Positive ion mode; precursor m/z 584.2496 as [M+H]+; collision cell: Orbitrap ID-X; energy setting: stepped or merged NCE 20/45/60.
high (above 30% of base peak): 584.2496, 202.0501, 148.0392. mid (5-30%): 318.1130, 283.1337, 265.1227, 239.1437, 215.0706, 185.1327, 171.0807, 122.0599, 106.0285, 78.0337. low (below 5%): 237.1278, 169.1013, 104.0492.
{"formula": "C31H37NO10", "class": "Lipids and lipid-like molecules > Steroids and steroid derivatives > Hydroxysteroids", "groups": "ester; alcohol; pyridine", "smiles": "C1(OC(C)=O)CC2C(C)(COC(C)=O)C(OC(C)=O)CCC2(C)C2C(O)c3c(cc(-c4cccnc4)oc3=O)OC12C", "name": "Pyripyropene A"}
